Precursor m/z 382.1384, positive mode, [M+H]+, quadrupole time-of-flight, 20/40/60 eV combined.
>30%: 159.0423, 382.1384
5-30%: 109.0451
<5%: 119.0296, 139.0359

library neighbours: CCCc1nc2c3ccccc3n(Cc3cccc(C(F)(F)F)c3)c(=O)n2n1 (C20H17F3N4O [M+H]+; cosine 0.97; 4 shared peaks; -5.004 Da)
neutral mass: 381.1300
formula: C18H18F3N3O3
fragments: 159.0423 C8H6F3+; 109.0451 C7H6F+
groups: carbamate; benzene ring; trifluoromethyl
smiles: CCOC(=O)N1CCc2nn(Cc3cccc(C(F)(F)F)c3)c(=O)cc2C1
